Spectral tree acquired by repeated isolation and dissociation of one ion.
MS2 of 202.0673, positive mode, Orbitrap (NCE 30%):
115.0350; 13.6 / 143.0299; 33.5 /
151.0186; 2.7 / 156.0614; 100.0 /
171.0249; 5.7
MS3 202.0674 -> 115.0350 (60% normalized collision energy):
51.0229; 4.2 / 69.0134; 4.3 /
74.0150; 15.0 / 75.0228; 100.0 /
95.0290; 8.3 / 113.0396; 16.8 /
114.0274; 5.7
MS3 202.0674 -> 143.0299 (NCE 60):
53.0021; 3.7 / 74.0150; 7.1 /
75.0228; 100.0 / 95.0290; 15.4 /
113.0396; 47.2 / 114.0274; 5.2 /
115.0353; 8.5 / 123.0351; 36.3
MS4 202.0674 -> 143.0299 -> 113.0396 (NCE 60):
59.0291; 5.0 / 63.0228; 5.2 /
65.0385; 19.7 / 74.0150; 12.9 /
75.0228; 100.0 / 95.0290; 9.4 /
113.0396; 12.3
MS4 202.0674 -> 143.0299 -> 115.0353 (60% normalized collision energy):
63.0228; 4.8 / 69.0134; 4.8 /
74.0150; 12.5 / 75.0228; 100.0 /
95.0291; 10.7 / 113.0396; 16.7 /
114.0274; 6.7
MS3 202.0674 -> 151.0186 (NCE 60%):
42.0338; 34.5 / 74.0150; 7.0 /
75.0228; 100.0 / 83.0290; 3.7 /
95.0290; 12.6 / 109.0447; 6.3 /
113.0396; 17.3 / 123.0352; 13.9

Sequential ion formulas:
C9H10F2NO2+ -(C3H5NO2)-> C6H5F2+
C9H10F2NO2+ -(C2H5NO)-> C7H5F2O+ -(CO)-> C6H5F2+
C9H10F2NO2+ -(CH6FN)-> C8H4FO2+
- Which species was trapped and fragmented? [M+H]+
- Assigned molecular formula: C9H9F2NO2
- Best-matching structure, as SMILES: CNC(C(=O)O)c1cc(F)ccc1F
